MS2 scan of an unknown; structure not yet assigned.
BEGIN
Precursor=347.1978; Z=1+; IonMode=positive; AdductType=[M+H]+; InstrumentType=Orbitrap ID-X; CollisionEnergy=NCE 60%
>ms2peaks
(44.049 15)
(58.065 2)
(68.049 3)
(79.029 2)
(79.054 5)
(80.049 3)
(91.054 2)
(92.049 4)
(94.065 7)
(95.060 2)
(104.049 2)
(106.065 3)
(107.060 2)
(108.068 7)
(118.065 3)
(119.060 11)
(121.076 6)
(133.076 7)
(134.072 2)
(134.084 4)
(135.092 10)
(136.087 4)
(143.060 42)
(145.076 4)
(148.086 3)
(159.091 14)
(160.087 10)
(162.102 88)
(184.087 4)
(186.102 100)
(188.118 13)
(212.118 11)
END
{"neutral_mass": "346.1906", "precursor_ion": "C20H23N6+", "fragments": "186.102 C11H12N3+; 162.102 C9H12N3+; 159.091 C10H11N2+; 143.060 C9H7N2+; 44.049 C2H6N+", "formula": "C20H22N6", "rdbe": "13", "groups": "aniline nitrogen, benzene ring, piperazine", "smiles": "Cc1nc2ccccc2nc1N1CCN(c2ccc(C3CC3)nn2)CC1"}
